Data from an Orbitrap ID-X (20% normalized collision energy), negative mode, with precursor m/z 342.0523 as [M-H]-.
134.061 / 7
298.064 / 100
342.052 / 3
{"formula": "C18H14ClNO4", "fragments": "298.064 C17H13ClNO2-; 134.061 C8H8NO-", "smiles": "CC(=O)c1ccc(NC(=O)C2Cc3ccc(Cl)cc3C(=O)O2)cc1"}
